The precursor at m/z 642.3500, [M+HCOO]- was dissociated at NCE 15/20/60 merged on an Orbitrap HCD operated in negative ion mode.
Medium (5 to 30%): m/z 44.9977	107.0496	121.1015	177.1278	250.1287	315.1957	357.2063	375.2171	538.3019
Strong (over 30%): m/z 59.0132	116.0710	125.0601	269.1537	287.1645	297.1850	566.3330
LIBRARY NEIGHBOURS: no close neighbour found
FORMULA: C31H51NO10
DIAGNOSTIC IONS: 59.0132 = acetate or sugar cross-ring ion
RDBE: 7
SMILES: C1(=O)CC(O)C(C)C(OC2OC(C)C(O)C(N(C)C)C2O)C(CC=O)CC(C)C(=O)C=CC(C)=CC(CO)C(CC)O1
NAME: Mycaminosyltylonolide
